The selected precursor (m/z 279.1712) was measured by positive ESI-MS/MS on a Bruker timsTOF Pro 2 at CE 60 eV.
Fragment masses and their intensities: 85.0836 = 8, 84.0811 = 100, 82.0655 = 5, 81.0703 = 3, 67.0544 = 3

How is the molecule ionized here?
[M+H]+
What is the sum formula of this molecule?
C15H22N2O3
Proposed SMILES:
CC(=O)N1CCCC(N2C(=O)CC3(CCCC3)C2=O)C1
